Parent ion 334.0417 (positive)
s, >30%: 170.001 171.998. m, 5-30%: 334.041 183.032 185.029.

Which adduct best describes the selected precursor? [M+H]+. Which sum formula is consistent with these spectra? C15H12ClN3O2S. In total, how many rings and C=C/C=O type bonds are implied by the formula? 11. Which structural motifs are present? amide, methoxy, benzene ring, pyridine, thiazole, aryl chloride. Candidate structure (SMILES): COc1ncc(C(=O)N(C)c2nc3ccccc3s2)cc1Cl. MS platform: Bruker timsTOF Pro 2. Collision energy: 20 eV. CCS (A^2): 175.4.
